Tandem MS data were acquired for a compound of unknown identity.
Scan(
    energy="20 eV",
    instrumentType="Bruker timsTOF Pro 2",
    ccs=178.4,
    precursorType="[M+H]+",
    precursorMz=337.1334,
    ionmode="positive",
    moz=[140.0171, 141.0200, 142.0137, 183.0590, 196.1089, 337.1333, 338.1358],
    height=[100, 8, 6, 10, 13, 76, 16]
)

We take [M+H]+, so the intact neutral weighs 337.1334 - 1.0073 = 336.1261 Da.
Q: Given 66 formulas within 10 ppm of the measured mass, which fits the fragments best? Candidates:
C15H20N4O3S +1.5 ppm, 89%
C13H22FN2O5P +3.2 ppm, 89%
C13H25N2O4PS -3.4 ppm, 89%
C14H25ClN2O3S -3.9 ppm, 89%
Candidate C15H20N4O3S preferred (+1.5 ppm, RDBE 8); candidates such as C13H22FN2O5P achieve the same coverage only with more heteroatom kinds.
Top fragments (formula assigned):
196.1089 C9H14N3O2+, loss of C6H7NOS
183.0590 C8H11N2OS+, loss of C7H10N2O2
140.0171 C6H6NOS+, loss of C9H15N3O2
Proposed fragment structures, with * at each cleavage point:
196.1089 *N1CCOC(c2nnc(C(C)C)o2)C1
140.0171 *C(=O)c1scnc1CC
Taken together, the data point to n1csc(C(=O)N2CCOC(c3nnc(C(C)C)o3)C2)c1CC (C15H20N4O3S).
